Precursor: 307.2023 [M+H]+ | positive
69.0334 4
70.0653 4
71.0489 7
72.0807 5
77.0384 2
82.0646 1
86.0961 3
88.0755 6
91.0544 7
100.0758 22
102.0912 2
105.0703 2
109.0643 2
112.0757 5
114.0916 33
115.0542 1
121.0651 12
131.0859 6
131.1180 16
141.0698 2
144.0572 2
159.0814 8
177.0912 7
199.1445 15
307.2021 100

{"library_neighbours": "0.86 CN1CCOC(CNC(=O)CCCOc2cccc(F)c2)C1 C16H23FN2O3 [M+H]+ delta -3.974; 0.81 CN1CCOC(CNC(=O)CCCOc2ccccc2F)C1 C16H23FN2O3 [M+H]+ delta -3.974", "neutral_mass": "306.1943", "formula": "C17H26N2O3", "fragments": "131.1180 C6H15N2O+, 114.0916 C6H12NO+, 100.0758 C5H10NO+", "groups": "amide; tertiary amine; benzene ring; morpholine", "smiles": "Cc1ccccc1OCCCC(=O)NCC1CN(C)CCO1", "instrument": "Bruker timsTOF Pro 2", "collision_energy": "stepped 20/40/60 eV", "ccs": "163.9"}
